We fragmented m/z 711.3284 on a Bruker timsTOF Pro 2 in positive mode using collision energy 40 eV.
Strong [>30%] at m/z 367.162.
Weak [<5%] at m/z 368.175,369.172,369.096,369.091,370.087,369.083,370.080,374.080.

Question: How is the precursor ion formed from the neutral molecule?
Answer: [2M+Na]+
Question: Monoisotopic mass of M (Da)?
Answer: 344.1712
Question: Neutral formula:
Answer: C17H23F3N2O2
